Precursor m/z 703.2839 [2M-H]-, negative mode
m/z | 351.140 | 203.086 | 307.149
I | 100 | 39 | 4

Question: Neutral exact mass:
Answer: 352.1457
Question: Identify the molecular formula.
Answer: C17H24N2O4S
Question: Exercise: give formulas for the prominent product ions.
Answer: 203.086 C8H15N2O2S-
Question: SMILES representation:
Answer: Cc1cc(C(=O)O)cc(S(=O)(=O)N2CCC(N3CCCC3)C2)c1C
Question: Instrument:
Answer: Bruker timsTOF Pro 2
Question: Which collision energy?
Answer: stepped 20/40/60 eV
Question: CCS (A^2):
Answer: 253.7
